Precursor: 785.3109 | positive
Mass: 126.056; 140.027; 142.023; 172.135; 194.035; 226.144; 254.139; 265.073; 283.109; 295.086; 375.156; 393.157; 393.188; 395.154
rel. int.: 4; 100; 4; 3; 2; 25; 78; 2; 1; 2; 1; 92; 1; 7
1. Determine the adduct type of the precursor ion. [2M+H]+
2. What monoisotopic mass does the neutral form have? 392.1503
3. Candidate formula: C20H25ClN2O4
4. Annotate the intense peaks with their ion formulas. 393.157 C20H26ClN2O4+; 254.139 C13H20NO4+; 140.027 C7H7ClN+
5. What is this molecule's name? 1-(2-chlorophenyl)-4-{3,8-dioxa-11-azaspiro[5.6]dodecane-11-carbonyl}pyrrolidin-2-one
6. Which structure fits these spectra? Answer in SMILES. O=C(C1CC(=O)N(c2ccccc2Cl)C1)N1CCOCC2(CCOCC2)C1
7. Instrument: Bruker timsTOF Pro 2
8. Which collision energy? 60 eV
9. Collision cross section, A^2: 270.7
